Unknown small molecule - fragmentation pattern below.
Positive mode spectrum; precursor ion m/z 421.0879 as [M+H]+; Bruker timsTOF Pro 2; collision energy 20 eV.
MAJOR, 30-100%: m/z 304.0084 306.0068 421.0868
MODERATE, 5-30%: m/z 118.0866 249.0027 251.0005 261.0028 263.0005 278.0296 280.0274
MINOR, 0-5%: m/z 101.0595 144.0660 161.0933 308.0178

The [M+H]+ assignment implies a neutral mass of 421.0879 - 1.0073 = 420.0806 Da.
The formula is C18H21BrN4O3 (+2.2 ppm, RDBE 10).
Fragments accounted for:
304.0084 C13H11BrN3O+, loss of C5H11NO2
278.0296 C12H13BrN3+, loss of C6H9NO3
261.0028 C12H10BrN2+, loss of C6H12N2O3
249.0027 C11H10BrN2+, loss of C7H12N2O3
144.0660 C6H10NO3+, loss of C12H12BrN3
118.0866 C5H12NO2+, loss of C13H10BrN3O
101.0595 C5H9O2+, loss of C13H13BrN4O
Conclusion: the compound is COC(=O)CCCNC(=O)N1CCc2[nH]cnc2C1c1ccc(Br)cc1, formula C18H21BrN4O3.
Mirror-image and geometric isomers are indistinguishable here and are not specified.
